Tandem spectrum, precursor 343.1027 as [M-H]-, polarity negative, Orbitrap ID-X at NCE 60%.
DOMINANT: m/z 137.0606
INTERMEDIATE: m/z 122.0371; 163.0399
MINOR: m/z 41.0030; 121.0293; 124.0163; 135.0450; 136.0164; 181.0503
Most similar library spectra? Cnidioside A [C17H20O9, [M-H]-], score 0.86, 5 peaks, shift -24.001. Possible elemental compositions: C15H20O9 (-2.2 ppm), C11H25ClN4O2S2 (-2.2 ppm), C10H17N8O4P (-3.1 ppm); 42 CHNOPSFCl formulas within 5 ppm. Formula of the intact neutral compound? C15H20O9. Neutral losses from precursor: C6H10O5 (an anhydrohexose) to 181.0503; C6H12O6 (a hexose) to 163.0399. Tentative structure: O=C(O)CCc1cccc(O)c1OC1OC(CO)C(O)C(O)C1O.
